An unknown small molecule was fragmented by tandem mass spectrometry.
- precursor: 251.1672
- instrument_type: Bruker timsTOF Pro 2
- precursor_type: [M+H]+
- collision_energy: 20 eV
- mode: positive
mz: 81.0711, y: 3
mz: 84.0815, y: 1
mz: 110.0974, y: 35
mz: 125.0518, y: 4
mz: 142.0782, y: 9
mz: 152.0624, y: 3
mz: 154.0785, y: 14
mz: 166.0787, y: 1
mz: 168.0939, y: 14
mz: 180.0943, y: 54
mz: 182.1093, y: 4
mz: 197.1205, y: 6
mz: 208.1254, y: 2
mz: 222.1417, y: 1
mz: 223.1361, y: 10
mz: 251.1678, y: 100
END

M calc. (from [M+H]+): 251.1672 - 1.0073 = 250.1599 Da
Accurate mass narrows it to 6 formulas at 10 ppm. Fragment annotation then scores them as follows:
C12H26O3S -1.4 ppm, 10%
C13H19FN4 +2.2 ppm, 98%
C10H20F2N4O -2.4 ppm, 31%
C8H22N6OS +9.4 ppm, 29%
best_formula=C13H19FN4 ppm_error=+2.2 rdbe=6
Subformula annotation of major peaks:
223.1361 C11H16FN4+, loss of ethylene (C2H4)
180.0943 C9H11FN3+, loss of C4H9N
168.0939 C8H11FN3+, loss of C5H9N
154.0785 C7H9FN3+, loss of C6H11N
110.0974 C7H12N+, loss of C6H8FN3
Identification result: N-cyclobutyl-1-(6-ethyl-5-fluoropyrimidin-4-yl)azetidin-3-amine (C13H19FN4) with SMILES n1cnc(CC)c(F)c1N1CC(NC2CCC2)C1.
